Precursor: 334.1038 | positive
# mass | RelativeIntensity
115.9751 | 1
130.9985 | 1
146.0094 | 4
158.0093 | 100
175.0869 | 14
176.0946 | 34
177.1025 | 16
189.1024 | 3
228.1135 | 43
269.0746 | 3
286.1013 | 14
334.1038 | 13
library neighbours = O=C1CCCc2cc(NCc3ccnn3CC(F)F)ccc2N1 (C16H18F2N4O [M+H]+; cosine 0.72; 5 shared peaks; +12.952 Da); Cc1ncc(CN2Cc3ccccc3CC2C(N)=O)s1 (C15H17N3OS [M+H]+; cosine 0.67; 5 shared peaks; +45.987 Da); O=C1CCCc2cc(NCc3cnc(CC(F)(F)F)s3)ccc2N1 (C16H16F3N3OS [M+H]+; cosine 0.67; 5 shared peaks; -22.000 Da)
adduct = [M+H]+
formula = C16H19N3OS2
smiles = s1c(CSC)cnc1CNc1ccc2c(c1)CCCC(=O)N2
instrument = Orbitrap ID-X
collision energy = 20% (normalized)
